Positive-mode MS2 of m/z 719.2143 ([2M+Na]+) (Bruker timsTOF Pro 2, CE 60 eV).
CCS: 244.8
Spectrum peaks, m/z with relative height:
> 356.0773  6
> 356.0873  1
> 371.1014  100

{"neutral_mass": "348.1121", "formula": "C17H17FN2O5"}
